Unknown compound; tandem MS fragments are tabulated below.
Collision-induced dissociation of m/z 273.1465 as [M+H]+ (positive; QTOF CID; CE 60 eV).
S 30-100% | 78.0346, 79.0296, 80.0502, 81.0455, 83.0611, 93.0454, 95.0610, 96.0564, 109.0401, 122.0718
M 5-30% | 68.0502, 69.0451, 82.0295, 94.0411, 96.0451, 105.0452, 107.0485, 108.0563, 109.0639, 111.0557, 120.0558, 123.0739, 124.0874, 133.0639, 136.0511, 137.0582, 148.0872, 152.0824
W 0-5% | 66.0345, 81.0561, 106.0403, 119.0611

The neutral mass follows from [M+H]+ as 273.1465 - 1.0073 = 272.1392 Da.
10 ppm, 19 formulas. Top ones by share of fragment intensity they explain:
C10H17FN6O2 -1.8 ppm, 99%
C13H16N6O +2.4 ppm, 99%
C11H21N4O2P -3.6 ppm, 99%
C12H21ClN4O -4.3 ppm, 90%
C10H20N6OS -9.9 ppm, 99%
Rather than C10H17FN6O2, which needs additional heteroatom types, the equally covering C13H16N6O is selected (+2.4 ppm, RDBE 9).
Explained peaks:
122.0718 C6H8N3+, loss of C7H9N3O
109.0401 C5H5N2O+, loss of C8H12N4
96.0564 C4H6N3+, loss of C9H11N3O
93.0454 C5H5N2+, loss of C8H12N4O
83.0611 C4H7N2+, loss of C9H10N4O
81.0455 C4H5N2+, loss of C9H12N4O
79.0296 C4H3N2+, loss of C9H14N4O
Bond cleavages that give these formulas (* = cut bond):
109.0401 *c1nccc(OC)n1
96.0564 *N(*)c1ncccn1
83.0611 *N1CCN(*)CC1
81.0455 *c1ncccn1
Confirmed: c1cnc(N2CCN(c3ncccn3)CC2)nc1OC (C13H16N6O).
